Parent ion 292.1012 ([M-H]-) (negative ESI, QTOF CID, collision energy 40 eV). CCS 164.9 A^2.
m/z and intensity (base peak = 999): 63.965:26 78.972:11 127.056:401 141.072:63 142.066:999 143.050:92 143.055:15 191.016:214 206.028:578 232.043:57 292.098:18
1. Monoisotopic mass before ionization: 293.1086
2. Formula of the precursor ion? C15H18NO3S-
3. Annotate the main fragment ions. 232.043 C12H10NO2S-, 206.028 C10H8NO2S-, 191.016 C10H7O2S-, 127.056 C10H7-
4. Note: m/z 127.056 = C10H7-
5. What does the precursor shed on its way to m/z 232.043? C3H8O
6. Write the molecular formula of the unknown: C15H19NO3S
7. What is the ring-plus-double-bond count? 7
8. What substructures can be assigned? alcohol, sulfonamide, benzene ring
9. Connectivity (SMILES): CC(CO)C(C)NS(=O)(=O)c1cccc2ccccc12
10. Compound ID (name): N-(4-hydroxy-3-methylbutan-2-yl)naphthalene-1-sulfonamide
